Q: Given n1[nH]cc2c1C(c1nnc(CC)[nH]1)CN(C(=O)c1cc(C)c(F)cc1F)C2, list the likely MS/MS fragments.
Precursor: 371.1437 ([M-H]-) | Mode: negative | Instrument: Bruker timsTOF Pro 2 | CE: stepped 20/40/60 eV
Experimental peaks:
105.047:6 106.042:3 121.052:3 135.068:4 145.062:4 173.085:2 188.095:88 200.095:8 336.114:3 352.122:2 371.144:100
Ion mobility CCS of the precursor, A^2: 194.7
